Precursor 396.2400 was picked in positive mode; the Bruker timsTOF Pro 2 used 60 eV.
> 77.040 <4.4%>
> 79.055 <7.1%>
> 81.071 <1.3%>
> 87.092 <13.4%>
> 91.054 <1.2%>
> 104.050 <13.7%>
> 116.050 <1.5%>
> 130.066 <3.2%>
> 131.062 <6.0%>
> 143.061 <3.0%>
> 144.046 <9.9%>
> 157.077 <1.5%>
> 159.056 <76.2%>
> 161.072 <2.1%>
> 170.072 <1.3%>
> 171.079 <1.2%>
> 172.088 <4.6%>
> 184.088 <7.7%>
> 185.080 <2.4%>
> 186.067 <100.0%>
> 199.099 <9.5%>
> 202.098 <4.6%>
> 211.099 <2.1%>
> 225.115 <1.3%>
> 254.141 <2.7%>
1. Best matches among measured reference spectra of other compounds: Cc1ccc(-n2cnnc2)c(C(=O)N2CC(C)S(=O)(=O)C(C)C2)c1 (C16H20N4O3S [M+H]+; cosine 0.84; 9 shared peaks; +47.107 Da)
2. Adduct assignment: [M+H]+
3. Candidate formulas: C22H29N5O2 (+1.5 ppm), C16H31F2N5O4 (-4.3 ppm), C19H33N5O2S (-7.0 ppm); 36 CHNOPSFCl formulas within 10 ppm
4. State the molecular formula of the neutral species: C22H29N5O2
5. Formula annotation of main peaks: 186.067 C10H8N3O+, 104.050 C7H6N+, 87.092 C4H11N2+
6. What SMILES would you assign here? Cc1ccc(-n2cnnc2)c(C(=O)N2CCN(C(=O)CCC3CCCC3)CC2)c1
7. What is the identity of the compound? 3-cyclopentyl-1-{4-[5-methyl-2-(4H-1,2,4-triazol-4-yl)benzoyl]piperazin-1-yl}propan-1-one
